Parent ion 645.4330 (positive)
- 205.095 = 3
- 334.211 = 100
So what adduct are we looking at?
[2M+Na]+
Neutral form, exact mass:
311.2209
MolecularFormula:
C16H29N3O3
Determine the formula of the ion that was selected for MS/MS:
C32H58N6NaO6+
Which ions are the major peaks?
334.211 C16H29N3NaO3+, 205.095 C9H14N2NaO2+
Connectivity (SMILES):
CCC1CN(C(=O)NC2CCC(C(=O)NC)CC2)CC(C)O1
Instrument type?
Bruker timsTOF Pro 2
Which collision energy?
40 eV
Collision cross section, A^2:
256.3
